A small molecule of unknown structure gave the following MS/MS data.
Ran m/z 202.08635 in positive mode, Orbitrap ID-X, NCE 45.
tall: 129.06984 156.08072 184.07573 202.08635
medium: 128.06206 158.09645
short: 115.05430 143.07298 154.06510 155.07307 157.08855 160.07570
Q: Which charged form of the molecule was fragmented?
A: [M+H]+
Q: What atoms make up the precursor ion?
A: C12H12NO2+
Q: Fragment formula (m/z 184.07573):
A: C12H10NO+
Q: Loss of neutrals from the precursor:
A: H2O (water) to 184.07573; CO2 (carbon dioxide) to 158.09645; CH2O2 (formic acid (or H2O + CO)) to 156.08072
Q: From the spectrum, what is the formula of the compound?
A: C12H11NO2
Q: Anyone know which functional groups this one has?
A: carboxylic acid, benzene ring, pyridine
Q: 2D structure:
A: Cc1nc2ccccc2c(C)c1C(=O)O
